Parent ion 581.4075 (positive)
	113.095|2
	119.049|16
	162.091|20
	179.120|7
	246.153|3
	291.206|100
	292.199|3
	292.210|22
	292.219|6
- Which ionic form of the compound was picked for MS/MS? [2M+H]+
- Neutral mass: 290.1994
- Formula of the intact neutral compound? C17H26N2O2
- What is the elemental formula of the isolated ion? C34H53N4O4+
- Predicted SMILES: c1ccc(C(=O)N(C)C)cc1CNC(CC)C1CCCO1
- What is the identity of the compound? N,N-dimethyl-3-({[1-(oxolan-2-yl)propyl]amino}methyl)benzamide
- Instrument: Bruker timsTOF Pro 2
- Energy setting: stepped 20/40/60 eV
- Collision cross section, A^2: 234.9
